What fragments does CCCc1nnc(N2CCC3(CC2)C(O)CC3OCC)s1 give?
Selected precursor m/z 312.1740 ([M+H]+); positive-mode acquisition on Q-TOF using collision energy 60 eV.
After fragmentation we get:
77.039;0.12,79.055;0.06,82.066;0.04,83.050;0.07,83.991;0.06,84.986;0.25,91.055;0.08,94.066;0.04,97.065;0.10,127.033;1.00,156.059;0.66,210.107;0.16,222.106;0.04,240.118;0.13
